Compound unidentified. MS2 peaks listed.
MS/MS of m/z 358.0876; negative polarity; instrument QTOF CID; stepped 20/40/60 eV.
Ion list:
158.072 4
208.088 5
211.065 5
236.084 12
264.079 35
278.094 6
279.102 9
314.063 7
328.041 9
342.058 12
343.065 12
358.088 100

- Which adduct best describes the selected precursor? [M-H]-
- what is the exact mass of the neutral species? 359.0940
- The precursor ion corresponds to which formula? C17H16N3O4S-
- Fragmentation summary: 343.065 C16H13N3O4S-, 342.058 C16H12N3O4S-, 328.041 C15H10N3O4S-, 314.063 C15H12N3O3S-, 158.072 C9H8N3-
- Fragment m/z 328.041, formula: C15H10N3O4S-
- Mass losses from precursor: CH3 (a methyl radical) to 343.065
- Identify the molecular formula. C17H17N3O4S
- Sum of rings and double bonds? 11
- Groups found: methoxy; aniline nitrogen; sulfonamide; benzene ring; pyrazole
- Candidate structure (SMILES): COc1ccc(S(=O)(=O)Nc2cccc(-n3cccn3)c2)cc1OC
